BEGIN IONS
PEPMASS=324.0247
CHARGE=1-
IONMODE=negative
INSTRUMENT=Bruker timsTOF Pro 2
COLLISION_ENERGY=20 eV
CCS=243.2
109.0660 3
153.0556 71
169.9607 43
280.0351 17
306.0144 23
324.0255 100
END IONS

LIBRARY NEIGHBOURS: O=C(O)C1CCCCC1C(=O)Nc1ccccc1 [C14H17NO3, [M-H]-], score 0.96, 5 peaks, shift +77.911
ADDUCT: [M-H]-
NEUTRAL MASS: 325.0314
FORMULA: C14H16BrNO3
FRAGMENTS: 306.0144 C14H13BrNO2-; 280.0351 C13H15BrNO-; 169.9607 C6H5BrN-; 153.0556 C8H9O3-; 109.0660 C7H9O-
SMILES: O=C(O)C1CCCCC1C(=O)Nc1ccc(Br)cc1
